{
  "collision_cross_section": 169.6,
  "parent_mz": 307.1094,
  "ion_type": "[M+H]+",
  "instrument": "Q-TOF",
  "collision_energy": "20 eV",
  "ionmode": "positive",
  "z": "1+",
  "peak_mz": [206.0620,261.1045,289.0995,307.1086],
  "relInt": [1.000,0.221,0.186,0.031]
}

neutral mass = 306.1016
formula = C15H15FN2O4
groups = carboxylic acid; amide; lactam; benzene ring; aryl fluoride
smiles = O=C(NC1(C(=O)O)CC1)c1cc(N2CCCC2=O)ccc1F
name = 1-[2-fluoro-5-(2-oxopyrrolidin-1-yl)benzamido]cyclopropane-1-carboxylic acid
